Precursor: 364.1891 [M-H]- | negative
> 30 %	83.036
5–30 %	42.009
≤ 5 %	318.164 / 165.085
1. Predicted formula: C19H23N7O
2. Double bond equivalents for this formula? 12
3. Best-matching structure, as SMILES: Cc1nnnn1C(Cc1ccccc1)C(=O)NCc1cccc(N(C)C)n1
4. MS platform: Orbitrap ID-X
5. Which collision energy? NCE 15/20/60 merged
